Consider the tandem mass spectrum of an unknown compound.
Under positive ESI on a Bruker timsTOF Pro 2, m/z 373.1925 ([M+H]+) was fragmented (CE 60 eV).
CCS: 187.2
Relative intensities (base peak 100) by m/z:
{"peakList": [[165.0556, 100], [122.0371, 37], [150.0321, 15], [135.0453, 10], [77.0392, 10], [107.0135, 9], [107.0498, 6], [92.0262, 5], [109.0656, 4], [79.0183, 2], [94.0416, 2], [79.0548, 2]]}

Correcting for [M+H]+, the parent compound comes out at 373.1925 - 1.0073 = 372.1852 Da.
Candidates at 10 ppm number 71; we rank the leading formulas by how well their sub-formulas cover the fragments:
C22H29O3P -0.6 ppm, 100%
C21H25FN2O3 +0.8 ppm, 100%
C24H24N2O2 +3.9 ppm, 100%
Fragment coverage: C21H25FN2O3 equals C22H29O3P. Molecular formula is C21H25FN2O3 (+0.8 ppm, RDBE 10).
Fragments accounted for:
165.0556 C9H9O3+, loss of C12H17FN2
92.0262 C6H4O+, loss of C15H22FN2O2
Structure: COc1ccc(C(=O)N2CCC(NCc3cccc(F)c3)CC2)c(OC)c1 (C21H25FN2O3).
